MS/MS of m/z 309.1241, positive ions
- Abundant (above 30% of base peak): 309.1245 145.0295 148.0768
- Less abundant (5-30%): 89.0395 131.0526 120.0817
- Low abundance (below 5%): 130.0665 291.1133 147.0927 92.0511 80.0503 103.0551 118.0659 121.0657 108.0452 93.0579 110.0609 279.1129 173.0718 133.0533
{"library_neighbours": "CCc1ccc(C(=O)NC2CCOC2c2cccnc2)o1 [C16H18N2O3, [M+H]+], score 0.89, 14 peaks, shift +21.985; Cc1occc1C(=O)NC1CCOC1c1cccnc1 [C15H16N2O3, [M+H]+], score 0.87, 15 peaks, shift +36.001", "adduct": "[M+H]+", "formula": "C18H16N2O3", "rdbe": "12", "smiles": "O=C(NC1CCOC1c1cccnc1)c1cc2ccccc2o1", "instrument": "Bruker timsTOF Pro 2", "collision_energy": "20/40/60 eV combined", "ccs": "178.9"}
